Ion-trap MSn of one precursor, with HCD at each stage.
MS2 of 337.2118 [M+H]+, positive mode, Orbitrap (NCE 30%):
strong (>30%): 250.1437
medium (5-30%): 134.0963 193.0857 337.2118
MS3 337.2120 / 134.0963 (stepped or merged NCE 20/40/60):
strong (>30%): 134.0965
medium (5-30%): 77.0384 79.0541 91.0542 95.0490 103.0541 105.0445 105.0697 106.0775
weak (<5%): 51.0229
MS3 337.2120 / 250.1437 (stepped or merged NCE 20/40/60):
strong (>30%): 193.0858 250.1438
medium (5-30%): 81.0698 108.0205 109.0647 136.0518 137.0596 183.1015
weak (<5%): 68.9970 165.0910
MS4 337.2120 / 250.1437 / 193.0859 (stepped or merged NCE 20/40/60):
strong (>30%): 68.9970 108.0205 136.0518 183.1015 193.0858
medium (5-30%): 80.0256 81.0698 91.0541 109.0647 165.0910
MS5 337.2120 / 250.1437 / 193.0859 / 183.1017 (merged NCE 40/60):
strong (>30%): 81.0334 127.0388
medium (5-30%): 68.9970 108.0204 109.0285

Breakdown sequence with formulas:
C18H29N2O4+, minus C9H17NO4 gives C9H12N+
C18H29N2O4+, minus C4H9NO gives C14H20NO3+, minus C3H7N gives C11H13O3+
Which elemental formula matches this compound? C18H28N2O4. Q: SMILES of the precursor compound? CCOc1cc(OCC)cc(C(=O)NCCCN2CCOCC2)c1. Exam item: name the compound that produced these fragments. 3,5-diethoxy-N-(3-morpholin-4-ylpropyl)benzamide.
